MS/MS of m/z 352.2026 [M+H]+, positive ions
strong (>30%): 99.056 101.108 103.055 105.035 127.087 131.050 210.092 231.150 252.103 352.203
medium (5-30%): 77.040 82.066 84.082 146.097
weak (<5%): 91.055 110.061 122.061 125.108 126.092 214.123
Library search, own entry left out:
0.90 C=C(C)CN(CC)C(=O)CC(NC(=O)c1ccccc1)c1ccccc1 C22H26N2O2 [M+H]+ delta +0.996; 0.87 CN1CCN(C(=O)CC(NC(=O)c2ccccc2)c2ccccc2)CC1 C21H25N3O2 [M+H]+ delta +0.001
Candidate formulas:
C21H25N3O2 (+1.8 ppm), C11H23F2N9O2 (+3.0 ppm), C13H30ClN7S (-5.3 ppm), C14H30N3O5P (+8.6 ppm); 33 CHNOPSFCl formulas within 10 ppm
Provide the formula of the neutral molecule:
C21H25N3O2
Assign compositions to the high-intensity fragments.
252.103 C16H14NO2+, 210.092 C14H12NO+, 131.050 C9H7O+, 127.087 C6H11N2O+, 105.035 C7H5O+, 103.055 C8H7+, 101.108 C5H13N2+, 99.056 C4H7N2O+
Interpret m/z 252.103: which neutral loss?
C5H12N2
Class-specific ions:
105.035 = benzoyl; 84.082 = tetrahydropyridinium (piperidine type); 77.040 = phenyl
Identify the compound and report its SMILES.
NC1CCN(C(=O)CC(NC(=O)c2ccccc2)c2ccccc2)CC1
Instrument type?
Bruker timsTOF Pro 2
Collision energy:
stepped 20/40/60 eV
Collision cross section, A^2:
191.5
